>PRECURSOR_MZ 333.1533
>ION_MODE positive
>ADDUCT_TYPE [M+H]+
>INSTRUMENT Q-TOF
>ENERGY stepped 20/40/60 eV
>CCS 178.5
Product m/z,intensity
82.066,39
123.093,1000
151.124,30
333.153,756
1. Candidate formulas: C17H21FN4S (-3.2 ppm), C17H18F2N4O (+3.5 ppm), C10H26FN4O3PS (+3.9 ppm), C16H20N4O4 (-7.3 ppm); 49 CHNOPSFCl formulas within 10 ppm
2. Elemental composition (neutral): C17H18F2N4O
3. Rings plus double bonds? 10
4. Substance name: 3-(3,4-difluorophenyl)-5-[1-(1,3,5-trimethyl-1H-pyrazol-4-yl)propan-2-yl]-1,2,4-oxadiazole
5. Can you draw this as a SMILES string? Cc1nn(C)c(C)c1CC(C)c1nc(-c2ccc(F)c(F)c2)no1
